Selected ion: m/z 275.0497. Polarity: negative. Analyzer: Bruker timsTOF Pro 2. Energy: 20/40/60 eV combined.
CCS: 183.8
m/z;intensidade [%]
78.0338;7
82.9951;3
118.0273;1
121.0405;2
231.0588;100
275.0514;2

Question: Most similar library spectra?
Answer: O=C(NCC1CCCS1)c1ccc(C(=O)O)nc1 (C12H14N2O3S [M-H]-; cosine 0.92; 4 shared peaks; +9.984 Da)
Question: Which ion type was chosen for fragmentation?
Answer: [M-H]-
Question: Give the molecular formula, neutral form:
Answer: C13H12N2O3S
Question: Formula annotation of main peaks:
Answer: 231.0588 C12H11N2OS-, 78.0338 C5H4N-
Question: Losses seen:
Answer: CO2 (carbon dioxide) to 231.0588
Question: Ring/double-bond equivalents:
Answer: 9
Question: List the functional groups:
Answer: carboxylic acid, amide, pyridine, thiophene
Question: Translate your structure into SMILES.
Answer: CC(NC(=O)c1ccc(C(=O)O)nc1)c1ccsc1
